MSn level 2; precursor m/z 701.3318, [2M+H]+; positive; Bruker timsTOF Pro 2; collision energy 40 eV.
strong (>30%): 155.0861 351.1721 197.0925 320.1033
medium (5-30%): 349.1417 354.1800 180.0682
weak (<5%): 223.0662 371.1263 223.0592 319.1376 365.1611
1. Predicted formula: C21H22N2O3
2. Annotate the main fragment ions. 351.1721 C21H23N2O3+; 197.0925 C9H13N2O3+; 155.0861 C12H11+
3. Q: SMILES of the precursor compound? COC(=O)c1[nH]c(C)c(C(=O)NC(C)c2ccc3ccccc3c2)c1C
